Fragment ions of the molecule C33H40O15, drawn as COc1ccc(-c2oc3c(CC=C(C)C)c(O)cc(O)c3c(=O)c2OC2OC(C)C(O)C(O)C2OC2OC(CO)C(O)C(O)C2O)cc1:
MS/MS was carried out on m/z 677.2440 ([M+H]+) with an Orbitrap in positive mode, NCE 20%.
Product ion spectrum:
+++ (> 30 %): 369.1333 [C21H21O6+]; 129.0541 [C6H9O3+]; 85.0279 [C4H5O2+]; 71.0487 [C4H7O+] | ++ (5–30 %): 147.0647 [C6H11O4+]; 145.0491 [C6H9O4+]; 127.0386 [C6H7O3+]; 57.0332 [C3H5O+]
